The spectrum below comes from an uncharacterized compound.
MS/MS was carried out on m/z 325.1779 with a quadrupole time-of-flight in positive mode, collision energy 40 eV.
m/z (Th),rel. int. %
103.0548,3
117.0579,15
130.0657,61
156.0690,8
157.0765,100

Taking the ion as [M+H]+, the neutral mass is 325.1779 - 1.0073 = 324.1706 Da.
10 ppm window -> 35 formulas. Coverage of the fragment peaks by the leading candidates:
C14H21FN6O2 -1.2 ppm, 100%
C17H20N6O +2.4 ppm, 100%
C15H25N4O2P -2.7 ppm, 100%
Tied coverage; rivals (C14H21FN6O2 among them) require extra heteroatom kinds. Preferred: C17H20N6O, +2.4 ppm, RDBE 11.
Going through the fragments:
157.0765 C10H9N2+, loss of C7H12N4O
156.0690 C10H8N2+, loss of C7H13N4O
So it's COC1CN(Cc2ccnn2-c2ccccc2)CC1c1c[nH]nn1, which fits C17H20N6O.
